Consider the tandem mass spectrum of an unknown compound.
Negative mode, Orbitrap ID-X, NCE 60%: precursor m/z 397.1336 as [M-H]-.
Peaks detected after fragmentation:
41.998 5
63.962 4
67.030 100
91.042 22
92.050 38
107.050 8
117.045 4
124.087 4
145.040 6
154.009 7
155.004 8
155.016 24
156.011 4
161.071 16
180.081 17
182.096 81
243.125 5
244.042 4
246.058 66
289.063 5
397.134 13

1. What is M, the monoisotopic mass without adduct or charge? 398.1413
2. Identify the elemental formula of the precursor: C20H21N4O3S-
3. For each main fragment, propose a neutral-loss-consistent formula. 246.058 C13H12NO2S-, 155.016 C7H7O2S-, 92.050 C6H6N-, 91.042 C6H5N-, 67.030 C3H3N2-
4. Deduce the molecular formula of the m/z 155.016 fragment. C7H7O2S-
5. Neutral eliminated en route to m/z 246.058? C7H9N3O
6. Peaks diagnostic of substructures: 41.998 = cyanate
7. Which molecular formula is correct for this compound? C20H22N4O3S
8. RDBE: 12
9. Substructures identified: amide; aniline nitrogen; sulfonamide; benzene ring; imidazole
10. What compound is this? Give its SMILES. Cc1ccc(S(=O)(=O)Nc2ccccc2C(=O)NCCCn2ccnc2)cc1
